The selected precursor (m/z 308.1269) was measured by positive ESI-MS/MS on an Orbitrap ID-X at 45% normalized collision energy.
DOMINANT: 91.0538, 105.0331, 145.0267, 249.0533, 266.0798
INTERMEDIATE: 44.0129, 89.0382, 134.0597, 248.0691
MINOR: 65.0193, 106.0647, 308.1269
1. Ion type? [M+H]+
2. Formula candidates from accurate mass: C14H17F4NO2 (+0.3 ppm), C12H14FN7O2 (+1.1 ppm), C8H19F2N3O7 (+1.7 ppm), C7H17F4N7S (-2.0 ppm), C9H15F2N7O3 (-2.7 ppm); 21 CHNOPSFCl formulas within 5 ppm
3. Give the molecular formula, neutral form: C14H17F4NO2
4. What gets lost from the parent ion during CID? C3H6 (propene) to 266.0798
5. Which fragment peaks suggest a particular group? 105.0331 = benzoyl; 91.0538 = benzyl/tropylium
6. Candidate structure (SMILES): CC(C)NC(=O)c1ccc(COCC(F)(F)C(F)F)cc1
7. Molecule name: N-isopropyl-4-[(2,2,3,3-tetrafluoropropoxy)methyl]benzamide
